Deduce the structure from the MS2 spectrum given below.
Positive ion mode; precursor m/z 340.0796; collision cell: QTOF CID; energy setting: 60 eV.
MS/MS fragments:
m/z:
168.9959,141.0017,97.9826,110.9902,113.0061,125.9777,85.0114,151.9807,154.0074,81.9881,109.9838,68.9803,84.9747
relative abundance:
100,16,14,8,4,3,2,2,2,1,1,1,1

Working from [M+H]+: M = 340.0796 - 1.0073 = 339.0723 Da.
Formula: C14H17N3O3S2, +3.5 ppm, RDBE 8 (one of 91 candidates at 10 ppm).
Taking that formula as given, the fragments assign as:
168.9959 C7H5O3S+, loss of C7H13N3S
141.0017 C6H5O2S+, loss of C8H13N3OS
113.0061 C5H5OS+, loss of C9H13N3O2S
110.9902 C5H3OS+, loss of C9H15N3O2S
97.9826 C2N3S+, loss of C12H18O3S
Answer: C14H17N3O3S2, CCC(CC)c1nnc(NC(=O)c2ccc(C(=O)OC)s2)s1
